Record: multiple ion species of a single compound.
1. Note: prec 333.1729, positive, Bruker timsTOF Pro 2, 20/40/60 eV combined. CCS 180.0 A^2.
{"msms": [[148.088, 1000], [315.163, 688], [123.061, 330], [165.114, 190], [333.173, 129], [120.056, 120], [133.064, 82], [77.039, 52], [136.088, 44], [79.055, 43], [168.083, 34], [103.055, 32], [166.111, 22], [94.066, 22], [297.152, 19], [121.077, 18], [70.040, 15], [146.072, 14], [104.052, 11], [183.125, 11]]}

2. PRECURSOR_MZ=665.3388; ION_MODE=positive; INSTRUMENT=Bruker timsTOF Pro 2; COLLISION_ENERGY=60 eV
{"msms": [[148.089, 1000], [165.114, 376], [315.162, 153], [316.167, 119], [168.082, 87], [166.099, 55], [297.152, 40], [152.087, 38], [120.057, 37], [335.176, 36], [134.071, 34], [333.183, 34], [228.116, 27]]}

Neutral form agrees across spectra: 332.1656 from 333.1729 as [M+H]+, 332.1658 from 665.3388 as [2M+H]+.
Molecular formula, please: C17H21FN4O2. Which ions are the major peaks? from the [2M+H]+ precursor, 315.162 C17H20FN4O+; 168.082 C9H11FNO+; 152.087 C9H11FN+; 134.071 C7H8N3+. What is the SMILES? Cc1ccc(F)c(CC(=O)NCC2CC(c3nnc[nH]3)CC2O)c1.
